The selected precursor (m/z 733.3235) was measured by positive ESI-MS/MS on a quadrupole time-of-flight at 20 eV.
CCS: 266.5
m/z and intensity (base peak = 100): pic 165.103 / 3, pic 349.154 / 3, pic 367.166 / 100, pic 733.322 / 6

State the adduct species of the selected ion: [2M+H]+
neutral_monoisotopic_mass: 366.1580
Write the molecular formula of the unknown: C21H22N2O4
Parent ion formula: C42H45N4O8+
Structure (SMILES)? c1c(NC(=O)CC2(C(=O)O)Cc3ccccc3C2)cccc1C(=O)N(C)C
